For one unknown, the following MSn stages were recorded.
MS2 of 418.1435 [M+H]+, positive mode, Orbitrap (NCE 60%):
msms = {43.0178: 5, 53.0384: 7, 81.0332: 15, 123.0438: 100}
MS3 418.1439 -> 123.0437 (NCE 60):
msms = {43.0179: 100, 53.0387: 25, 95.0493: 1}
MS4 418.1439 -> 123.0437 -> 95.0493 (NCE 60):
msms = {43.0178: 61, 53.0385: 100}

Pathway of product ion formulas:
C20H24N3O5S+ -(C13H17N3O3S)-> C7H7O2+ -(CO)-> C6H7O+
Q: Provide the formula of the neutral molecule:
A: C20H23N3O5S
Q: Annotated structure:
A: O=C1NCCc2ccc(S(=O)(=O)N3CCN(C(=O)c4cc(C)oc4C)CC3)cc21
